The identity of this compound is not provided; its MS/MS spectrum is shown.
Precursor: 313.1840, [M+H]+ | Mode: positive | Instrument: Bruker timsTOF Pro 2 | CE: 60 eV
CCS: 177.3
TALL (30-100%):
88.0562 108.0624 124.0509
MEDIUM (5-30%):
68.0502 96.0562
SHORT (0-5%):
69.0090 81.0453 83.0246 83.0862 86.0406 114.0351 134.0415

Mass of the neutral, [M+H]+ basis: 313.1840 - 1.0073 = 312.1767 Da
Formula: C15H22F2N4O, +1.8 ppm, RDBE 6 (one of 24 candidates at 10 ppm).
Fragment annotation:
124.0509 C5H6N3O+, loss of C10H17F2N
108.0624 C4H8F2N+, loss of C11H15N3O
96.0562 C4H6N3+, loss of C11H17F2NO
88.0562 C4H7FN+, loss of C11H16FN3O
68.0502 C4H6N+, loss of C11H17F2N3O
Each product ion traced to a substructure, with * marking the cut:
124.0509 *C(=O)Nc1cc(C)n(*)n1
108.0624 *N1CCC(F)(F)C1
96.0562 *Nc1cc(C)n(*)n1
The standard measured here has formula C15H22F2N4O and structure Cc1cc(NC(=O)N2CCC(F)(F)C2)nn1C1CCCCC1.
